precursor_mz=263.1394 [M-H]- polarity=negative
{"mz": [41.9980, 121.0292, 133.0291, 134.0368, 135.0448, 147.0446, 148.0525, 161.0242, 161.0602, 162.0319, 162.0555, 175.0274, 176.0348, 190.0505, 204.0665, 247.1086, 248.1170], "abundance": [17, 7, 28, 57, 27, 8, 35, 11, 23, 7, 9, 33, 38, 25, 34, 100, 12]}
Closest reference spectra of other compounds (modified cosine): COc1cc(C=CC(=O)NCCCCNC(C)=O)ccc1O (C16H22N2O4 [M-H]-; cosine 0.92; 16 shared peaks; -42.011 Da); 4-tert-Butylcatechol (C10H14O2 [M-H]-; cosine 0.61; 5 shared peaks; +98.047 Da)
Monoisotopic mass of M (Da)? 264.1474
Anyone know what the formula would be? C14H20N2O3
Precursor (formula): C14H19N2O3-
Assigned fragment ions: 247.1086 C13H15N2O3-, 204.0665 C11H10NO3-, 176.0348 C9H6NO3-, 148.0525 C9H8O2-, 134.0368 C8H6O2-
Characteristic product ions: 41.9980 = cyanate
Chemical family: Phenylpropanoids and polyketides > Cinnamic acids and derivatives
NPClassifier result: Alkaloids; Ornithine alkaloids
Name: Feruloylputrescine
Candidate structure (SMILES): COc1cc(C=CC(=O)NCCCCN)ccc1O
Which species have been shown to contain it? Solanum tuberosum, Nicotiana tabacum
MS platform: Orbitrap ID-X
Collision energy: NCE 60
